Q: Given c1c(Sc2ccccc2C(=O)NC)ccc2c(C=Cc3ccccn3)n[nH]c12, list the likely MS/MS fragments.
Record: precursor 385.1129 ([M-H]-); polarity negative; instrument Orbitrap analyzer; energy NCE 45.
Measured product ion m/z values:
**+++, 30-100%** 234.090	249.113
**++, 5-30%** 251.051	252.059	326.074	328.090
**+, 0-5%** 109.011	222.037	236.081	247.098	250.043	354.069
